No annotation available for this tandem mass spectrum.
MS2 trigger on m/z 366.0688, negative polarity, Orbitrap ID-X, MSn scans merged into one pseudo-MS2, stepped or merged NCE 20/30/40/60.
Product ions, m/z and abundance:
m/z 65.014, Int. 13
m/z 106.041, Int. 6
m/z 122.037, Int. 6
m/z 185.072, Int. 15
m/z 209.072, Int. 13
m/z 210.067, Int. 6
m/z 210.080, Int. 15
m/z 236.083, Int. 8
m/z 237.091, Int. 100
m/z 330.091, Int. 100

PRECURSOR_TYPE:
[M+Cl]-
Which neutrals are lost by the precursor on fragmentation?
ClH (hydrogen chloride) to 330.091
State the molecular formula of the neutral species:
C16H17N3O3S
Proposed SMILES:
CCOc1ccc(S(=O)(=O)Nc2ccn3nccc3c2)cc1C
